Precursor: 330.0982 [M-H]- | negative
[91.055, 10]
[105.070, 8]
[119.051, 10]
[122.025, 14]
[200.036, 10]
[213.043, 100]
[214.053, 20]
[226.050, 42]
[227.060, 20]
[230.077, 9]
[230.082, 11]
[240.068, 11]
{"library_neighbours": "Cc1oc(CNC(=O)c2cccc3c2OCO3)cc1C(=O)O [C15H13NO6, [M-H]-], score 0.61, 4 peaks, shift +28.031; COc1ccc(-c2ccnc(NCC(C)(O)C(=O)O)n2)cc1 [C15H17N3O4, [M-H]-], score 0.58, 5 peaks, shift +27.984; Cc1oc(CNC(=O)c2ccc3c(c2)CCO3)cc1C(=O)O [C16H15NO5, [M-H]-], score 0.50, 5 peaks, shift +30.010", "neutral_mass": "331.1056", "formula": "C17H17NO6", "precursor_ion": "C17H16NO6-", "smiles": "Cc1oc(CNC(=O)c2ccc3c(c2)OCCCO3)cc1C(=O)O", "name": "5-{[(3,4-dihydro-2H-1,5-benzodioxepin-7-yl)formamido]methyl}-2-methylfuran-3-carboxylic acid", "instrument": "Bruker timsTOF Pro 2", "collision_energy": "40 eV", "ccs": "192.3"}
